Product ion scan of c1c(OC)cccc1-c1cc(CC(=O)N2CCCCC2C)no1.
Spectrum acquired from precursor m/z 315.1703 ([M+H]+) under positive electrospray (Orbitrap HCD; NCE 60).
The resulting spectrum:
strong (>30%): 55.0542 100.1120 133.0648 135.0440 145.0522
medium (5-30%): 83.0854 98.0963 103.0542 105.0698 117.0572 121.0647 125.0596 130.0652 160.0757 188.0707 216.0658
